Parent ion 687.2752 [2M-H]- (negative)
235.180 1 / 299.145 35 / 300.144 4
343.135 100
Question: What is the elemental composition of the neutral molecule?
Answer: C15H24N2O5S
Question: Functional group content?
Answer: carboxylic acid, amide, sulfonamide, piperidine
Question: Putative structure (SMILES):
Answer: C1CCC(C(=O)O)CN1S(=O)(=O)C1CN(C(=O)C2CCCC2)C1
Question: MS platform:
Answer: Bruker timsTOF Pro 2
Question: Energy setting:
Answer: 40 eV
Question: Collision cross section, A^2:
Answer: 246.4
